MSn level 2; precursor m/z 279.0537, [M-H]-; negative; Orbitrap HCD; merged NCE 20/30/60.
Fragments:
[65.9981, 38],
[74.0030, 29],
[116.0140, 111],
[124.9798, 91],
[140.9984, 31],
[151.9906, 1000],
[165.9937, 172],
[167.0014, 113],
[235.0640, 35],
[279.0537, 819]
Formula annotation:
C13H13ClN2O3
Molecular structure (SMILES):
O=C(O)C1CCN(c2noc3ccc(Cl)cc23)CC1
Identify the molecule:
1-(5-chloro-1,2-benzoxazol-3-yl)piperidine-4-carboxylic acid
